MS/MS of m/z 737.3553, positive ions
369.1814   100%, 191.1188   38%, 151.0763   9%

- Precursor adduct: [2M+H]+
- Formula: C21H24N2O4
- Can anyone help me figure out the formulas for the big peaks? 369.1814 C21H25N2O4+; 191.1188 C11H15N2O+; 151.0763 C9H11O2+
- Identify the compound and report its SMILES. COc1ccc(CC(=O)Nc2ccc(N3CCCC3=O)c(C)c2)c(OC)c1
- Which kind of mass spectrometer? Bruker timsTOF Pro 2
- Energy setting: 40 eV
- Collision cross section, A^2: 269.1
